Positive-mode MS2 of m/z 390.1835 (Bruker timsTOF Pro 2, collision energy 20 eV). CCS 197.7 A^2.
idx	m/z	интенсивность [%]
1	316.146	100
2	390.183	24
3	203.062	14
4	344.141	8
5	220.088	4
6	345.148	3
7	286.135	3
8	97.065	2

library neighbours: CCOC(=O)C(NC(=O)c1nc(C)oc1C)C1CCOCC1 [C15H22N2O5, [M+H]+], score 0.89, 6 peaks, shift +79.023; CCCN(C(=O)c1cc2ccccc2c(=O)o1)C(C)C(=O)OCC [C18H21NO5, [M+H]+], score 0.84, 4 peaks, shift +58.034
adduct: [M+H]+
formula: C20H24FN3O4
neutral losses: C2H6O (ethanol) to 344.141
groups: ester, amide, benzene ring, pyrazole, aryl fluoride
smiles: CCOC(=O)C(NC(=O)c1cc(C)n(-c2cccc(F)c2)n1)C1CCOCC1
